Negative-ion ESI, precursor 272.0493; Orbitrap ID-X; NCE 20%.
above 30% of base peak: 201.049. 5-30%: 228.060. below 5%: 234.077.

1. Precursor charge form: [M-H]-
2. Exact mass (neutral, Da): 273.0572
3. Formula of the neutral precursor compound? C13H11N3O2S
4. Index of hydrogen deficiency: 10
5. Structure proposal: Cc1ncsc1-c1nc2ccccc2n1CC(=O)O
